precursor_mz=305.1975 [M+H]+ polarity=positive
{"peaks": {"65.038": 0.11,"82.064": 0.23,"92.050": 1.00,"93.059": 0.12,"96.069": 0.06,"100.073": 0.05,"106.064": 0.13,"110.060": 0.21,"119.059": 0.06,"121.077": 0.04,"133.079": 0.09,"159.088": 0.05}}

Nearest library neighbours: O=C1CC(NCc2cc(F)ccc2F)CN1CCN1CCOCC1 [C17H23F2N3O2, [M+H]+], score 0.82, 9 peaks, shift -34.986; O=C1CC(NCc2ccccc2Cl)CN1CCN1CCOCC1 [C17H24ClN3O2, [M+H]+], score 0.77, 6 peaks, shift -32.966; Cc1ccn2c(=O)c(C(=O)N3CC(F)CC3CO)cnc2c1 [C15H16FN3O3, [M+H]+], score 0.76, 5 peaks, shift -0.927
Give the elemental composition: C16H24N4O2
Structure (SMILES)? O=C1CC(NCc2cccnc2)CN1CCN1CCOCC1
MS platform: Bruker timsTOF Pro 2
Collision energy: 60 eV
CCS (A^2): 166.0
